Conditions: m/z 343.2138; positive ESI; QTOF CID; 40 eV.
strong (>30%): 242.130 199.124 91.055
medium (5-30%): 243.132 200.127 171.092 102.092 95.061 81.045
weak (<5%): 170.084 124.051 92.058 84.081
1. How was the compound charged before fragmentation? [M+H]+
2. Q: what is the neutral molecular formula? C19H26N4O2
3. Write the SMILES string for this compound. O=C(NCc1nccn1CCCc1ccccc1)N1CCCC(O)C1
4. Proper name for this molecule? 3-hydroxy-N-{[1-(3-phenylpropyl)-1H-imidazol-2-yl]methyl}piperidine-1-carboxamide
